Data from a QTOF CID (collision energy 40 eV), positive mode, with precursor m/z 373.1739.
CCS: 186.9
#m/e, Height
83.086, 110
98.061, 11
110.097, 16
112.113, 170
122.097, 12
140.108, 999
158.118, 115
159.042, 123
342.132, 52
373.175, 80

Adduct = [M+H]+
Candidate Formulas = C18H23F3N2O3 (+1.5 ppm), C10H22F2N8O5 (-4.0 ppm), C16H23ClF2N6 (+6.8 ppm), C23H23F3O (-9.3 ppm); 80 CHNOPSFCl formulas within 10 ppm
Formula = C18H23F3N2O3
Fragments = 159.042 C8H6F3+, 158.118 C8H16NO2+, 140.108 C8H14NO+, 112.113 C7H14N+, 83.086 C6H11+
Smiles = CC1CC(C(=O)N(CC(=O)O)Cc2ccc(C(F)(F)F)cc2)CCN1C
Name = 2-{1-[(2S,4S)-1,2-dimethylpiperidin-4-yl]-N-{[4-(trifluoromethyl)phenyl]methyl}formamido}acetic acid
